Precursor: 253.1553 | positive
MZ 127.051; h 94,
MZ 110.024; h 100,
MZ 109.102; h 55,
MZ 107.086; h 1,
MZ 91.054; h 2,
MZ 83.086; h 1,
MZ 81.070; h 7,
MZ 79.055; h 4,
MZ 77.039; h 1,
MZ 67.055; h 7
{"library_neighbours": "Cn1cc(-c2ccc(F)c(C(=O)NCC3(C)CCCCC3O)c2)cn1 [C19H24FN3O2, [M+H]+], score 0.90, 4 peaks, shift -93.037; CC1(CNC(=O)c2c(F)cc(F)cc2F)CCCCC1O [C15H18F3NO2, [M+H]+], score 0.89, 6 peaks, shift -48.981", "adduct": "[M+H]+", "formula": "C13H20N2O3", "smiles": "Cc1conc1C(=O)NC1(CO)CCCC1(C)C", "name": "N-[1-(hydroxymethyl)-2,2-dimethylcyclopentyl]-4-methyl-1,2-oxazole-3-carboxamide", "instrument": "Bruker timsTOF Pro 2", "collision_energy": "20/40/60 eV combined", "ccs": "157.3"}
